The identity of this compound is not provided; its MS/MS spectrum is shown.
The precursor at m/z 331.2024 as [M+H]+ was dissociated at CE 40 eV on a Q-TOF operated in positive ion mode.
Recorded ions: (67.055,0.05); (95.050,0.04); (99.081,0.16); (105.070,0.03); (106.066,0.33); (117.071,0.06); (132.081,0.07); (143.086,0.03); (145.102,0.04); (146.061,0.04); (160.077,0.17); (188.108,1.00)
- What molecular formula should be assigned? C19H26N2O3
- Structure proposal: COCC1(C(=O)NCc2cccc(NC(=O)C3CCC3)c2)CCC1
